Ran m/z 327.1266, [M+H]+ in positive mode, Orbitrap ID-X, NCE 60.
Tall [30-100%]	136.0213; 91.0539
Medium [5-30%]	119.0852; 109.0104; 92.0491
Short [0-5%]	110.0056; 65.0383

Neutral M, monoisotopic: 326.1201. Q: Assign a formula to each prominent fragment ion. 119.0852 C9H11+, 91.0539 C7H7+. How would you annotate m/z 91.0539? C7H7+. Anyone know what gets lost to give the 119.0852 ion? C8H8N4OS. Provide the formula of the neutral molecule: C17H18N4OS. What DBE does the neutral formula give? 11. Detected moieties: amide; benzene ring; thiophene. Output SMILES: CCC(C(=O)NCc1cn(-c2cccs2)nn1)c1ccccc1.
